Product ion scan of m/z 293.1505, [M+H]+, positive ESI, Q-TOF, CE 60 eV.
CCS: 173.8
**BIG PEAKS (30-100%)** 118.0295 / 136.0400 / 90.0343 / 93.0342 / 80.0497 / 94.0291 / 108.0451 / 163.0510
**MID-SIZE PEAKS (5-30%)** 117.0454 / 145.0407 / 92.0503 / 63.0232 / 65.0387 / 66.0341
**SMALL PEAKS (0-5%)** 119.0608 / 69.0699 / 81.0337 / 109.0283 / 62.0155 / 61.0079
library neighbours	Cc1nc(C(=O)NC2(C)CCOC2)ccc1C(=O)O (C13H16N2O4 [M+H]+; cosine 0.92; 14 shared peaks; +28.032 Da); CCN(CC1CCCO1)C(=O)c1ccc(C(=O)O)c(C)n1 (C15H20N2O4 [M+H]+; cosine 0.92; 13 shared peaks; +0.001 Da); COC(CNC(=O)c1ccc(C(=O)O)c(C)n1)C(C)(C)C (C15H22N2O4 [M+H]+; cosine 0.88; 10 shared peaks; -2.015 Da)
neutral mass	292.1423
formula	C15H20N2O4
groups	carboxylic acid, amide, pyridine
smiles	c1(C(=O)NCCOC2CCCC2)ccc(C(=O)O)c(C)n1
name	6-{[2-(cyclopentyloxy)ethyl]carbamoyl}-2-methylpyridine-3-carboxylic acid
